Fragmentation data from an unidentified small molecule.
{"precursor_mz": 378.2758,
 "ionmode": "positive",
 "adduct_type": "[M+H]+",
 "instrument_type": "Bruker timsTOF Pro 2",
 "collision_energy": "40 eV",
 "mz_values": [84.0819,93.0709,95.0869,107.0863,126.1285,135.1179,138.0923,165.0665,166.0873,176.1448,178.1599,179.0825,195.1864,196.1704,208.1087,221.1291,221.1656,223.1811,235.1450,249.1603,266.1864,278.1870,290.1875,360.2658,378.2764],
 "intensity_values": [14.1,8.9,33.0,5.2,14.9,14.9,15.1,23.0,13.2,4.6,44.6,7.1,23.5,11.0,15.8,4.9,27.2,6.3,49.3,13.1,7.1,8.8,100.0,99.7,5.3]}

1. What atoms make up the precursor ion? C21H36N3O3+
2. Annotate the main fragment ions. 360.2658 C21H34N3O2+; 290.1875 C16H24N3O2+; 235.1450 C13H19N2O2+; 178.1599 C12H20N+; 95.0869 C7H11+
3. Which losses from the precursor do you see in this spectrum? H2O (water) to 360.2658
4. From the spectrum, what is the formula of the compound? C21H35N3O3
5. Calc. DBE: 6
6. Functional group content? amide, alcohol, tertiary amine, piperidine
7. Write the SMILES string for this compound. N1(CC2(O)CCCCC2)CCC(NC(=O)c2cc(C(CC)CC)no2)CC1
